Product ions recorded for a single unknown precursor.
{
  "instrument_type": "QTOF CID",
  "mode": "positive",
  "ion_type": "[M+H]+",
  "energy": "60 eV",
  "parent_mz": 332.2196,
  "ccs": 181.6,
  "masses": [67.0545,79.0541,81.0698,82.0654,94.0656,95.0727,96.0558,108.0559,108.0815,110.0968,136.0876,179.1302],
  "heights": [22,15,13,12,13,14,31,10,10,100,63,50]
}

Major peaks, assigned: 179.1302 C9H15N4+; 136.0876 C7H10N3+; 110.0968 C7H12N+; 96.0558 C4H6N3+; 95.0727 C6H9N+; 94.0656 C6H8N+; 79.0541 C6H7+; 67.0545 C5H7+
Fragment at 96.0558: C4H6N3+
What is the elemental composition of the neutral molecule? C16H25N7O
Which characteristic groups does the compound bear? amide; tertiary amine; piperidine; pyrazole
Write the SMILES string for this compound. c1ncnn1CC1CCCN(CC(=O)Nc2ccnn2C(C)C)C1
